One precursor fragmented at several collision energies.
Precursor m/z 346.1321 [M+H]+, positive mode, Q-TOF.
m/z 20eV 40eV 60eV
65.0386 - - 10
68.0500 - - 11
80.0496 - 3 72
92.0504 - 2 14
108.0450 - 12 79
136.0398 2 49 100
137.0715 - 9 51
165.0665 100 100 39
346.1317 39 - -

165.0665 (C8H9N2O2+) is most intense at low collision energy but is overtaken by 136.0398 (C7H6NO2+) at high collision energy.
1. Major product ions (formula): 165.0665 C8H9N2O2+; 137.0715 C7H9N2O+; 136.0398 C7H6NO2+; 108.0450 C6H6NO+; 80.0496 C5H6N+; 68.0500 C4H6N+
2. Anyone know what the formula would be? C18H20ClN3O2
3. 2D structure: Cc1nn(C)c(=O)c(C(=O)N2CC(C)(C)c3c(Cl)cccc32)c1C
